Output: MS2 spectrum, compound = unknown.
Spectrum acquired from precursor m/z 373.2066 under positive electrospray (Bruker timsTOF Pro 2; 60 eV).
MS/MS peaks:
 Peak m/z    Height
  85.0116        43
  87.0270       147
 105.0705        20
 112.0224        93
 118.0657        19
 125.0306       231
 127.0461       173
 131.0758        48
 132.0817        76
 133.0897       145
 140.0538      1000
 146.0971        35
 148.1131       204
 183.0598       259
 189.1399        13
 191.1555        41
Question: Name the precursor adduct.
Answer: [M+H]+
Question: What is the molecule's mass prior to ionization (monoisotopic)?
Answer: 372.1984
Question: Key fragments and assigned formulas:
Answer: 183.0598 C8H11N2OS+, 148.1131 C10H14N+, 140.0538 C7H10NS+, 133.0897 C9H11N+, 132.0817 C9H10N+, 127.0461 C6H9NS+, 125.0306 C6H7NS+, 112.0224 C5H6NS+
Question: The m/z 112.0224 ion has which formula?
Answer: C5H6NS+
Question: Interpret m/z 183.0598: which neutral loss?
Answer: C12H18N2
Question: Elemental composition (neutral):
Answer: C20H28N4OS
Question: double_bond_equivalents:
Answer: 9
Question: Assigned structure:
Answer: CCc1cnc(CCNC(=O)N2CCN(c3cccc(C)c3C)CC2)s1
